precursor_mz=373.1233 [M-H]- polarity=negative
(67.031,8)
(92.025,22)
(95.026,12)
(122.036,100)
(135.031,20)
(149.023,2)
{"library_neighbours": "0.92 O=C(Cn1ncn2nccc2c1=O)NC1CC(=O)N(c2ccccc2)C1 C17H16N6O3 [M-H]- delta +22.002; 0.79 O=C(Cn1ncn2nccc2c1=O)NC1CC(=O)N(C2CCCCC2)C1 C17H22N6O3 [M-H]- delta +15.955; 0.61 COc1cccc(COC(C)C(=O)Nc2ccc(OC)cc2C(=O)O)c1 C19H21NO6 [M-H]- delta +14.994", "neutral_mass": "374.1303", "formula": "C17H16F2N6O2", "fragments": "135.031 C5H3N4O-", "smiles": "O=C(Cn1ncn2nccc2c1=O)NC1CCN(c2ccc(F)cc2F)C1", "instrument": "Bruker timsTOF Pro 2", "collision_energy": "60 eV", "ccs": "182.4"}
